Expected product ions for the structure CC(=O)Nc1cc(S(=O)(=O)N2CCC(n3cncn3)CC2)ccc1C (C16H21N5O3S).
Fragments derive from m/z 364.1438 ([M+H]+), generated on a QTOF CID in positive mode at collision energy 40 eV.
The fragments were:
79.056 3
82.066 4
98.061 3
106.066 5
107.050 8
148.076 100
166.087 3
170.028 6
176.082 5
212.038 35
230.049 3
241.064 14
Ion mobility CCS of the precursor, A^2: 177.8
